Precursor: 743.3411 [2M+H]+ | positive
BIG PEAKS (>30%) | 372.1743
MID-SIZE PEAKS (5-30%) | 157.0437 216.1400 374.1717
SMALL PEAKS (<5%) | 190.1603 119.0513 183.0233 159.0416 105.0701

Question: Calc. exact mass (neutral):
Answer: 371.1667
Question: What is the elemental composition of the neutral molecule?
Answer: C20H25N3O2S
Question: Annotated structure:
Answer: Cc1cccc(C2CCCCCN2C(=O)Nc2nc3c(s2)COCC3)c1
Question: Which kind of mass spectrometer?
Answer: Bruker timsTOF Pro 2
Question: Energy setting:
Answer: 20/40/60 eV combined
Question: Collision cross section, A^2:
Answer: 264.2
